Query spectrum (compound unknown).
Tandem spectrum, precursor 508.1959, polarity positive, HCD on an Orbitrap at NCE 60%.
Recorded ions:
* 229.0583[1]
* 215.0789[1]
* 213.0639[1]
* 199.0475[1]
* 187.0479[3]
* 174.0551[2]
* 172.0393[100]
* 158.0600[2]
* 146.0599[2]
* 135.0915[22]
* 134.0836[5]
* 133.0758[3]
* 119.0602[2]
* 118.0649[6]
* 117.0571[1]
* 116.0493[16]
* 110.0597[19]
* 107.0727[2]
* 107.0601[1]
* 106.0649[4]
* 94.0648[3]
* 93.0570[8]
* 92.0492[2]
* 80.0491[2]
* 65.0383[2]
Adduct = [M+H]+
Formula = C27H24F3N5O2
Name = SPHINX31
Smiles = O=C(Nc1cc(C(F)(F)F)ccc1N1CCN(Cc2ccccn2)CC1)c1ccc(-c2ccncc2)o1
